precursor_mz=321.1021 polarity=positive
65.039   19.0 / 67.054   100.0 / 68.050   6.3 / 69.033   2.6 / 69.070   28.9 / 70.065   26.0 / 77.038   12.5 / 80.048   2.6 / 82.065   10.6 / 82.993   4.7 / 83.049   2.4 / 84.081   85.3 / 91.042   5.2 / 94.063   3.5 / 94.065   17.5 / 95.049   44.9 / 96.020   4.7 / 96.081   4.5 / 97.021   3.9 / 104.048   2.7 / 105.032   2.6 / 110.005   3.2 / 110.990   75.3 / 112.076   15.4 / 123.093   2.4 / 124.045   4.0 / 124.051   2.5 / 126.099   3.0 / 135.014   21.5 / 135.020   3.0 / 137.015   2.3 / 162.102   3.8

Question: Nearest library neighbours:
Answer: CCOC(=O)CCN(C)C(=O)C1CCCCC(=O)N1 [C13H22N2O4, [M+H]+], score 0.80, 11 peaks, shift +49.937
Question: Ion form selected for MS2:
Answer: [M+H]+
Question: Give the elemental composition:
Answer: C14H16N4O3S
Question: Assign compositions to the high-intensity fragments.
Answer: 95.049 C6H7O+; 84.081 C5H10N+; 67.054 C5H7+
Question: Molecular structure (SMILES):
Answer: O=C1CCCCC(C(=O)NCc2noc(-c3cccs3)n2)N1
Question: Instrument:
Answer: Bruker timsTOF Pro 2
Question: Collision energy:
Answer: 60 eV
Question: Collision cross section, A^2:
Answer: 183.8
